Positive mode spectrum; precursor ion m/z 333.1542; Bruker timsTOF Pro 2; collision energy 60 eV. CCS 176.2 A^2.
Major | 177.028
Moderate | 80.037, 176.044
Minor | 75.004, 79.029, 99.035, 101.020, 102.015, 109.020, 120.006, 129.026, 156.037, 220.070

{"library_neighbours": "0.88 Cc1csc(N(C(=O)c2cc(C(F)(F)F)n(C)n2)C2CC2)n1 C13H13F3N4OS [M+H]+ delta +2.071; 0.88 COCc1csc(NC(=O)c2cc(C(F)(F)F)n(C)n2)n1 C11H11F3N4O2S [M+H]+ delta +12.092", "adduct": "[M+H]+", "candidate_formulas": "C14H19F3N4O2 (+2.7 ppm), C14H22F2N4OS (-4.0 ppm), C11H23F3N4O2S (-7.4 ppm), C14H25ClN4OS (+9.5 ppm); 49 CHNOPSFCl formulas within 10 ppm", "formula": "C14H19F3N4O2", "fragments": "177.028 C6H4F3N2O+; 176.044 C6H5F3N3+; 156.037 C6H4F2N3+; 109.020 C5H2FN2+; 80.037 C4H4N2+", "smiles": "CC(C)CN1CCN(C(=O)c2cc(C(F)(F)F)n(C)n2)CC1=O"}
